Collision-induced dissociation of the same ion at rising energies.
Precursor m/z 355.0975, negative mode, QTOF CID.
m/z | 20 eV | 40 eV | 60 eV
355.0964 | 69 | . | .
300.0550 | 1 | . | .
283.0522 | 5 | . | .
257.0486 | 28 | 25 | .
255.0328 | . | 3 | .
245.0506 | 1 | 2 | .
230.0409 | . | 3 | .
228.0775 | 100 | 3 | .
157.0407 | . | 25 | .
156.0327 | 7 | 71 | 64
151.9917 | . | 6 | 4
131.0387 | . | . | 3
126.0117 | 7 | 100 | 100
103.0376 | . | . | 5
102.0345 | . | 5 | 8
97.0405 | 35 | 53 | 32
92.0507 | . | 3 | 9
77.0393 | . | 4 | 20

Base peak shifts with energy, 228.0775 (C12H10N3O2-) first, then 126.0117 (C6H5ClN-) at the top of the ramp.
- Ion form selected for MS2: [M-H]-
- Identify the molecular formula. C18H17ClN4O2
- Translate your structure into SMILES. CCc1nnc(CNc2ccccc2C(=O)Nc2ccc(Cl)cc2)o1
